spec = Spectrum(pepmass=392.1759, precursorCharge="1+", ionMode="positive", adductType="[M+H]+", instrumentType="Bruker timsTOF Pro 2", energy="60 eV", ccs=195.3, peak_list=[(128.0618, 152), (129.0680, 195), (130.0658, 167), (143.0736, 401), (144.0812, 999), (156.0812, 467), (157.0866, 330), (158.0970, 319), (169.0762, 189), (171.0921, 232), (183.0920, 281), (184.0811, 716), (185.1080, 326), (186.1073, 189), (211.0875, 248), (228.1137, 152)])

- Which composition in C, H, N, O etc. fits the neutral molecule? C18H25N5O3S
- Structure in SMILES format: CCC(C)NC(=O)c1nnn(-c2cccc3c2CCN(S(C)(=O)=O)C3)c1C
